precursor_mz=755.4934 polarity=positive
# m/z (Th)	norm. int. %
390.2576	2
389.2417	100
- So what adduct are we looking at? [2M+Na]+
- Top-ranked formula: C20H34N2O4
- What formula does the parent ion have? C40H68N4NaO8+
- Instrument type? Bruker timsTOF Pro 2
- Collision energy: 60 eV
- CCS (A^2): 272.3
